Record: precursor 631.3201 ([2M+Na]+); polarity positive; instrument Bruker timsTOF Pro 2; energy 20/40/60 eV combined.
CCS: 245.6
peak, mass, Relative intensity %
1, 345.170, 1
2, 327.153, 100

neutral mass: 304.1648
formula: C14H20N6O2
rdbe: 8
